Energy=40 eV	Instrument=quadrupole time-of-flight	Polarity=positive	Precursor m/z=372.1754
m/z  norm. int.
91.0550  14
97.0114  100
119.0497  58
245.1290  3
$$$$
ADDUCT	[M+H]+
NEUTRAL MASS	371.1667
FRAGMENTS	119.0497 C8H7O+, 97.0114 C5H5S+, 91.0550 C7H7+
FORMULA	C20H25N3O2S
GROUPS	amide, urea, benzene ring, piperidine, thiophene
SMILES	Cc1ccc(C(=O)N2CCC(NC(=O)N(C)Cc3cccs3)CC2)cc1
